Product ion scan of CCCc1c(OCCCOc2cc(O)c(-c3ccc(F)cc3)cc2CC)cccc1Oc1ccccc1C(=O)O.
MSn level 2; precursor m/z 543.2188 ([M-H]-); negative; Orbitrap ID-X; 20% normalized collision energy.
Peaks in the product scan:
strong (>30%): 543.2175
medium (5-30%): 499.2280 423.1964 227.1070
weak (<5%): 271.1131
